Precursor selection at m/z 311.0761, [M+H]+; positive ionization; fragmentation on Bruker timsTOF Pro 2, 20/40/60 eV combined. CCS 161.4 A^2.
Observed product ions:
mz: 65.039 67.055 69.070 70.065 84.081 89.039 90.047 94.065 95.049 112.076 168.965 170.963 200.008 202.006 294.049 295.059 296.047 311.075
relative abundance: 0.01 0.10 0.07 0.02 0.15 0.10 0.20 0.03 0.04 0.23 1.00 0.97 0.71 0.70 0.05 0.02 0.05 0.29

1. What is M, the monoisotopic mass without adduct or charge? 310.0681
2. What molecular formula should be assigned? C14H19BrN2O
3. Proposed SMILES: CN(Cc1ccccc1Br)C(=O)C1CCCC1N
